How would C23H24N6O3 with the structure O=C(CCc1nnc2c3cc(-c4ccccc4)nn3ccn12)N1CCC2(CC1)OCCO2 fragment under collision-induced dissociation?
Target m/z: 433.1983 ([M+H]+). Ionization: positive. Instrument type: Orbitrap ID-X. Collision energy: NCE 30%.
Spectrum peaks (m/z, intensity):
MINOR: [127.0751 / 319.1304 / 389.1719]
MODERATE: [433.1983]
MAJOR: [83.0489 / 290.1040 / 307.1305]
